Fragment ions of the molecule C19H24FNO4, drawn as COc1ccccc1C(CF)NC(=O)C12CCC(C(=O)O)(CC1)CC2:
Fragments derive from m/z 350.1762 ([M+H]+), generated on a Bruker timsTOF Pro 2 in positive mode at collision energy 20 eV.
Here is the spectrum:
strong (>30%): 153.071 [C9H10FO+] 153.091 [C9H13O2+]
medium (5-30%): 350.177 [C19H25FNO4+] 181.086 [C10H13O3+] 198.113 330.169 [C19H24NO4+] 105.070 [C8H9+]
weak (<5%): 242.119 [C12H17FNO3+] 133.065 [C9H9O+]
Collision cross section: 183.3
